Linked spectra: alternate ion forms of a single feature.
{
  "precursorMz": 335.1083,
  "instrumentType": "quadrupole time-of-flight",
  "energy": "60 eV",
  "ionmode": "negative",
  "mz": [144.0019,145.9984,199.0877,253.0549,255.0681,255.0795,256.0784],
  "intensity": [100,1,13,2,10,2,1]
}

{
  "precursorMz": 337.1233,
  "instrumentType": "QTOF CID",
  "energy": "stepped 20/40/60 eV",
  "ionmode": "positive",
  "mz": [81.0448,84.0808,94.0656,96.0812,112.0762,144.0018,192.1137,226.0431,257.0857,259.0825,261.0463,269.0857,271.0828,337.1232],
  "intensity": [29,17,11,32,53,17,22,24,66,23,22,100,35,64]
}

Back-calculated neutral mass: 336.1156 from 335.1083 as [M-H]-, 336.1160 from 337.1233 as [M+H]+.
formula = C16H18ClFN4O
fragments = from the [M-H]- precursor, 199.0877 C12H11N2O-, 144.0019 C6H4ClFN-
smiles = c1(NC(=O)C2CCN(Cc3ncc[nH]3)CC2)ccc(F)c(Cl)c1
